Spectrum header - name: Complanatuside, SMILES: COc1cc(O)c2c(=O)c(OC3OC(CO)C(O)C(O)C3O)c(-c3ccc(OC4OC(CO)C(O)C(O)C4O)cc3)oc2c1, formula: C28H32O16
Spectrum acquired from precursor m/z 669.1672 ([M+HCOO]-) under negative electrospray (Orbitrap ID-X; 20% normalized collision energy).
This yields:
- +++ (> 30 %): 299.055 461.107
